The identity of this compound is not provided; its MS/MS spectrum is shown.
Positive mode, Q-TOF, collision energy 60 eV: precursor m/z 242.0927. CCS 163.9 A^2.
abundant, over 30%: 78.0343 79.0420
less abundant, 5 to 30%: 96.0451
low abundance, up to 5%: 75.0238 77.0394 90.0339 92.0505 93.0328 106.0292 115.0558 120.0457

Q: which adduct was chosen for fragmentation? [M+H]+. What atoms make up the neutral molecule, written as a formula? C13H11N3O2. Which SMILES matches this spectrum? NC(=O)c1ccc(NC(=O)c2ccncc2)cc1.
